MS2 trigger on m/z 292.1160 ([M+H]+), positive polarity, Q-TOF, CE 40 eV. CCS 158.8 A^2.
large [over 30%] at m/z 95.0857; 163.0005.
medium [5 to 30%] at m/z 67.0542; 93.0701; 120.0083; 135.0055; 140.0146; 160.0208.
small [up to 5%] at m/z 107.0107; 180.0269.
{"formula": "C13H16F3NO3", "fragments": "163.0005 C6H2F3O2+; 160.0208 C6H4F2NO2+; 140.0146 C6H3FNO2+; 120.0083 C6H2NO2+; 95.0857 C7H11+", "smiles": "o1ccc(C(=O)NCC2CCCCC2O)c1C(F)(F)F"}
